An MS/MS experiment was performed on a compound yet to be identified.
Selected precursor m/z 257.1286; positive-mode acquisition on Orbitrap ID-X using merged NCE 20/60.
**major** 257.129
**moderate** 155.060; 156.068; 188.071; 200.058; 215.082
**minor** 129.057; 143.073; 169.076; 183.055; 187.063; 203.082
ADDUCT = [M+H]+
FORMULA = C15H16N2O2
GROUPS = ester, methoxy, aniline nitrogen, benzene ring, pyridine, pyrrolidine
SMILES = COC(=O)c1ccc2nccc(N3CCCC3)c2c1
